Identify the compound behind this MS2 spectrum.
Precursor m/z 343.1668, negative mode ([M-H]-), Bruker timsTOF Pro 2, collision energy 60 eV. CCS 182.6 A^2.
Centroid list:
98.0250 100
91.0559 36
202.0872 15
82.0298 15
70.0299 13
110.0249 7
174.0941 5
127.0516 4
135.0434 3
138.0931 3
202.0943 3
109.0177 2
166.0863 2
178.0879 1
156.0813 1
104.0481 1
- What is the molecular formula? C19H24N2O4
- What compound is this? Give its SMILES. O=C(O)c1ccc(CCNC(=O)C2CC(=O)N(C3CCCC3)C2)cc1
- Which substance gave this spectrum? 4-{2-[(1-cyclopentyl-5-oxopyrrolidin-3-yl)formamido]ethyl}benzoic acid
